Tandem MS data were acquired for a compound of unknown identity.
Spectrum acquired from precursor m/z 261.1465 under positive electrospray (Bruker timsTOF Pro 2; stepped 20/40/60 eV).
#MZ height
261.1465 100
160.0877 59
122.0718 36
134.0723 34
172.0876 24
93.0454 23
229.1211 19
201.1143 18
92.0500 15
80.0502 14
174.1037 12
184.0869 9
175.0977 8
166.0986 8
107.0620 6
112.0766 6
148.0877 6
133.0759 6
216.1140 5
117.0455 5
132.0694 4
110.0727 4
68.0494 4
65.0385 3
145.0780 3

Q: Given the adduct [M+H]+, what is the neutral mass? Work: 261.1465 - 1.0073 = 260.1392 Da.
We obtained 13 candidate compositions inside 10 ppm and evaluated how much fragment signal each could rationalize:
C9H17FN6O2 -1.8 ppm, 64%
C12H16N6O +2.6 ppm, 100%
C10H21N4O2P -3.8 ppm, 54%
C11H20N2O5 +7.7 ppm, 30%
C16H20O3 -7.8 ppm, 53%
best_formula=C12H16N6O ppm_error=+2.6 rdbe=8
Main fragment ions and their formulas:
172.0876 C10H10N3+, loss of C2H7N3O
160.0877 C9H10N3+, loss of C3H7N3O
134.0723 C7H8N3+, loss of C5H9N3O
122.0718 C6H8N3+, loss of C6H9N3O
93.0454 C5H5N2+, loss of C7H12N4O
Here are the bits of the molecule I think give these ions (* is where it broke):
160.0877 *C1CN(c2nccc(C)n2)CC1*
134.0723 *CN(C*)c1nccc(C)n1
93.0454 *c1nccc(C)n1
With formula C12H16N6O, the structure that explains the spectrum is COC1CN(c2nccc(C)n2)CC1c1c[nH]nn1.
Why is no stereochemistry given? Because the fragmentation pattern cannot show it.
